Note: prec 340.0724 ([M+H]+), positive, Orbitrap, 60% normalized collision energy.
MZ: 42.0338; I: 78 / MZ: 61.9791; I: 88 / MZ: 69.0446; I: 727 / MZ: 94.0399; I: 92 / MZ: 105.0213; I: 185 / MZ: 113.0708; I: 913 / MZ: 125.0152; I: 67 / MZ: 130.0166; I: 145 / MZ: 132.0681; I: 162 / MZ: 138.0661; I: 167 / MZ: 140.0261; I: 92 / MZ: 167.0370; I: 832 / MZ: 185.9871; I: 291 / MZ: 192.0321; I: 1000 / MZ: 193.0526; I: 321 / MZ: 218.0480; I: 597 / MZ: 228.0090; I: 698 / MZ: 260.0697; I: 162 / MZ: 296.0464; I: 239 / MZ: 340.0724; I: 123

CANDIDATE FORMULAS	C10H20Cl2FNO6 (-0.1 ppm), C14H15Cl2N5O (-0.7 ppm), C13H14F4NO3P (+1.1 ppm), C10H21ClF2NO3PS (+4.4 ppm); 52 CHNOPSFCl formulas within 5 ppm
FORMULA	C14H15Cl2N5O
FRAGMENTS	296.0464 C12H12Cl2N5+; 260.0697 C12H11ClN5+; 140.0261 C7H7ClN+; 125.0152 C7H6Cl+; 42.0338 C2H4N+
DIAGNOSTIC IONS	125.0152 = chlorobenzyl
SMILES	Cc1ccc(Nc2nc(Cl)nc(N3CCOCC3)n2)cc1Cl
NAME	4-chloro-N-(3-chloro-4-methylphenyl)-6-(4-morpholinyl)-1,3,5-triazin-2-amine
